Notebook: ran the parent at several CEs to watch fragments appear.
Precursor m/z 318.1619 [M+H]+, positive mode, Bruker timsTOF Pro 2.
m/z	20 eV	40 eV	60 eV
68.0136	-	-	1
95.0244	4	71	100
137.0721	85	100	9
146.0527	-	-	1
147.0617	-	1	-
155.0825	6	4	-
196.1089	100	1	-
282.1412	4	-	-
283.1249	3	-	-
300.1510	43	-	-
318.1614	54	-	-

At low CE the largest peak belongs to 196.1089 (C9H14N3O2+); by high CE, 95.0244 (C4H3N2O+) is largest.
Formula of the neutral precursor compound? C17H20FN3O2. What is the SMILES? CC(C)n1cnc(C(=O)N2CC(O)CC2c2cccc(F)c2)c1.
